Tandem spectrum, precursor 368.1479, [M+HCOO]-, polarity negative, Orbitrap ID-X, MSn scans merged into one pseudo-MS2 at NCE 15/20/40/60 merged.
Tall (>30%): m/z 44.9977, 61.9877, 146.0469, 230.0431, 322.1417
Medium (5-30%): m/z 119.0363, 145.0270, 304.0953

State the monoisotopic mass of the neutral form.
323.1495
Formula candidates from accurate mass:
C16H17N7O (+0.7 ppm), C10H22ClF4N5 (-0.9 ppm), C8H18F5N7O (+1.2 ppm), C13H26FN3OS2 (-1.3 ppm); 19 CHNOPSFCl formulas within 5 ppm
Molecular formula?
C16H17N7O
Which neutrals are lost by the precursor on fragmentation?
CH2O2 (formic acid from the adduct) to 322.1417
SMILES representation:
O=C(NCc1nnc2ccc(N3CCCC3)nn12)c1ccncc1
